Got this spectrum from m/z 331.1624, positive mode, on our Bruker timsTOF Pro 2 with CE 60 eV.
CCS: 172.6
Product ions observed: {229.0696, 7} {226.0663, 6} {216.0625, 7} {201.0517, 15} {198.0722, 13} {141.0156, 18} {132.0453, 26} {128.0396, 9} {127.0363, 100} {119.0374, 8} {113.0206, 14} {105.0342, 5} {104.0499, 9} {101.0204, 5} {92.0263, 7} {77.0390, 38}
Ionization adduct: [M+H]+. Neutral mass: 330.1544. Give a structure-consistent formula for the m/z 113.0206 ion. C6H3F2+. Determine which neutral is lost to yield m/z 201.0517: C6H14N2O. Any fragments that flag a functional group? 105.0342 = benzoyl, 77.0390 = phenyl. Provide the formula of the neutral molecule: C19H20F2N2O. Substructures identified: amide; aniline nitrogen; benzene ring; piperidine; aryl fluoride. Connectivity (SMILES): O=C(c1ccccc1NCc1cc(F)cc(F)c1)N1CCCCC1.
